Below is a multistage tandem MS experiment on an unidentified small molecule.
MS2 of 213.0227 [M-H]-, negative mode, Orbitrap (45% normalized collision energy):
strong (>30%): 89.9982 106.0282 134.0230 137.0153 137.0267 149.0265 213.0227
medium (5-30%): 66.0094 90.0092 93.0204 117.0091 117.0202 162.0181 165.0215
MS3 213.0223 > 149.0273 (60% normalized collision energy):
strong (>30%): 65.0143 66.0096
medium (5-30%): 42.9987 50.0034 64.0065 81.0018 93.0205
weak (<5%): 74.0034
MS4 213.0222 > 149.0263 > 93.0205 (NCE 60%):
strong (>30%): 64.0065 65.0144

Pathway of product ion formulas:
C7H3F2N4O2- -(CHFO2)-> C6H2FN4- -(C3HF)-> C3HN4-
Formula: C7H4F2N4O2
Smiles: O=C(O)c1cnc2ncnn2c1C(F)F
